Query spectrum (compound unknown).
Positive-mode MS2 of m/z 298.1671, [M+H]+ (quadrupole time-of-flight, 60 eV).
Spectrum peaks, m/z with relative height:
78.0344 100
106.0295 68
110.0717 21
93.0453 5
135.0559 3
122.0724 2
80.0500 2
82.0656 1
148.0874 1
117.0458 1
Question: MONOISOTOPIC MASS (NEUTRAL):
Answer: 297.1590
Question: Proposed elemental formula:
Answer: C16H19N5O
Question: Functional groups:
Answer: amide; aniline nitrogen; pyridine; piperidine
Question: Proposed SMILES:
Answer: Cc1ccc(NC2CCN(C(=O)c3ccncc3)CC2)nn1
Question: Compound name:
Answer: 6-methyl-N-[1-(pyridine-4-carbonyl)piperidin-4-yl]pyridazin-3-amine
